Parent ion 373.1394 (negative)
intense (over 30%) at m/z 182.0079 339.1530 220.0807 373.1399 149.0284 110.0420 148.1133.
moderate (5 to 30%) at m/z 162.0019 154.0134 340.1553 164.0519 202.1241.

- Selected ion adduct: [M-H]-
- Top-ranked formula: C20H23FN2O2S
- Enter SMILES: CC(C)(C)c1ccc(NC(=O)CSCC(=O)Nc2ccc(F)cc2)cc1
- Instrument: Bruker timsTOF Pro 2
- Collision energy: 20/40/60 eV combined
- Collision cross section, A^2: 197.1
